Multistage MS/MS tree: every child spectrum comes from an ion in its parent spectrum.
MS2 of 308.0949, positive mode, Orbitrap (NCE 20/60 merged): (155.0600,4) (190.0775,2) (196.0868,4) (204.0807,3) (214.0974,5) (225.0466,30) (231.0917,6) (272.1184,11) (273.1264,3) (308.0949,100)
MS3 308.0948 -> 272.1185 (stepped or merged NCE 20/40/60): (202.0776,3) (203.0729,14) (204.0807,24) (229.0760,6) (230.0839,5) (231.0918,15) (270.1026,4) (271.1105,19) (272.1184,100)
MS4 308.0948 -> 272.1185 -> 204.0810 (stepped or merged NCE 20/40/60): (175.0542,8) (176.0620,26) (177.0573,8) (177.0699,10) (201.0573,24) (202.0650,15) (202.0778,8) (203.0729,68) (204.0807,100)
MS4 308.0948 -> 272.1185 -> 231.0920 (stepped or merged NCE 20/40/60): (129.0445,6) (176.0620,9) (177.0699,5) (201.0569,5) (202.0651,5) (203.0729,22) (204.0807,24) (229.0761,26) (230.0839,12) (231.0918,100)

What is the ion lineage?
C18H15ClN3+ -(ClH)-> C18H14N3+ -(C2H3N)-> C16H11N2+
1. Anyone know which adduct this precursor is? [M+H]+
2. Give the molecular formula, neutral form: C18H14ClN3
3. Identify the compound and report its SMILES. C1C=C(c2ccc(Cl)cc2)c2ccccc2-n2c(C)nnc21
